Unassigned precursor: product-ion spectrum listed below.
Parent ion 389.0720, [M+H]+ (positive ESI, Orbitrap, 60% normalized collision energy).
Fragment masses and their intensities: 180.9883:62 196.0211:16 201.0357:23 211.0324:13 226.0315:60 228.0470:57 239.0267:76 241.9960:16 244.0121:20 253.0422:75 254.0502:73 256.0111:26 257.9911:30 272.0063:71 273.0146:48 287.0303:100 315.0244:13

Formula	C17H16N4O3S2
Smiles	CNC(=O)NC(=O)CSc1ncnc2scc(-c3cccc(OC)c3)c12
